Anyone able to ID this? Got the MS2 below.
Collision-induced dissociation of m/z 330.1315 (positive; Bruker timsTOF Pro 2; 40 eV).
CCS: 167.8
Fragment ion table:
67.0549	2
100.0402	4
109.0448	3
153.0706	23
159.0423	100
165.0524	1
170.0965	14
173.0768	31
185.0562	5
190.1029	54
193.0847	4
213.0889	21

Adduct [M+H]+ -> M = 330.1315 - 1.0073 = 329.1242 Da
Taking C16H18F3NO3 from the 51 candidates at 10 ppm (+1.0 ppm error, RDBE 7).
Candidate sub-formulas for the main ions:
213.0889 C12H12F3+, loss of C4H7NO3
190.1029 C12H13FN+, loss of C4H6F2O3
185.0562 C10H8F3+, loss of C6H11NO3
170.0965 C12H12N+, loss of C4H7F3O3
159.0423 C8H6F3+, loss of C8H13NO3
100.0402 C4H6NO2+, loss of C12H13F3O
Portions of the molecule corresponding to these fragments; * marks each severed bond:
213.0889 *C1CCCC1c1ccccc1C(F)(F)F
185.0562 *CCC(*)c1ccccc1C(F)(F)F
159.0423 *C(*)c1ccccc1C(F)(F)F
100.0402 *NC(=O)C(C)C(*)=O
Output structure CC(C(=O)O)C(=O)NC1CCCC1c1ccccc1C(F)(F)F, formula C16H18F3NO3.
